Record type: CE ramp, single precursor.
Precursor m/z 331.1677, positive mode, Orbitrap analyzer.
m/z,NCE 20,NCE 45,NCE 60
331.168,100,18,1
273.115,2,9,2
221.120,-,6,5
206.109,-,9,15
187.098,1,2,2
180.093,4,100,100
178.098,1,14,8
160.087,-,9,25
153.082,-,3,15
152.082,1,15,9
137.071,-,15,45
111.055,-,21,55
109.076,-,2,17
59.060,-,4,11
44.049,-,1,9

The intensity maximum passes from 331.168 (C16H20FN6O+) at low energy to 180.093 (C9H11FN3+) at high energy.
adduct	[M+H]+
formula	C16H19FN6O
smiles	C1CN(c2cc(=O)n(C)cn2)CCN1c1ncnc(C2CC2)c1F
